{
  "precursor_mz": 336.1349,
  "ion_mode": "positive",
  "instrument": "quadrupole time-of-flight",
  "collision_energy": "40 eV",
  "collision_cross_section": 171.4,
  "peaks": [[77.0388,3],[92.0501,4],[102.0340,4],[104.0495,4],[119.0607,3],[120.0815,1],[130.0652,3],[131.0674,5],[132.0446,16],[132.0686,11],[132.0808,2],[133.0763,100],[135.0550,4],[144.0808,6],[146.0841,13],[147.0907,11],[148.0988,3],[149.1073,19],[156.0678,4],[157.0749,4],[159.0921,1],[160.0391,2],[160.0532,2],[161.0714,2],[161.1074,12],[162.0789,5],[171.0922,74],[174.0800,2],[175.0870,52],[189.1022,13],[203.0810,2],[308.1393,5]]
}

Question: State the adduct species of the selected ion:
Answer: [M+H]+
Question: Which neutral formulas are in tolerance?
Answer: C19H17N3O3 (+1.9 ppm), C11H21F4N3O2S (-4.3 ppm), C9H18ClF4N7 (+8.3 ppm), C11H24ClF2N3O2S (+9.1 ppm); 59 CHNOPSFCl formulas within 10 ppm
Question: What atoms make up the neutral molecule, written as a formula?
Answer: C19H17N3O3
Question: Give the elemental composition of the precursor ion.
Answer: C19H18N3O3+
Question: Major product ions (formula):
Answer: 175.0870 C10H11N2O+; 171.0922 C11H11N2+; 149.1073 C9H13N2+; 133.0763 C8H9N2+; 132.0446 C8H6NO+
Question: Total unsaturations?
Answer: 13
Question: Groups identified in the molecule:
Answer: amide, lactam, nitrile, benzene ring
Question: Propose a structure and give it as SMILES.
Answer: CC1(C)C(=O)Nc2ccccc2N1C(=O)COc1ccccc1C#N
